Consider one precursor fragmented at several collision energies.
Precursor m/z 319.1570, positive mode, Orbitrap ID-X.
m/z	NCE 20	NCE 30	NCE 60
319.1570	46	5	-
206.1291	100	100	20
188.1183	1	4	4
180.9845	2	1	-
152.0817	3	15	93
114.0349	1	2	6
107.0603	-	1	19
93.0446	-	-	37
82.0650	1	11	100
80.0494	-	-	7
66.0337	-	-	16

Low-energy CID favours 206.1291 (C11H16N3O+), whereas high-energy CID favours 82.0650 (C5H8N+).
The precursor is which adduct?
[M+H]+
Dominant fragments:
206.1291 C11H16N3O+, 152.0817 C7H10N3O+, 107.0603 C6H7N2+, 93.0446 C5H5N2+, 82.0650 C5H8N+, 66.0337 C4H4N+
Formula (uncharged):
C16H19FN4O2
Translate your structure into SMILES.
Cc1cc(N2CCC(Oc3ncccc3F)CC2)nc(CO)n1
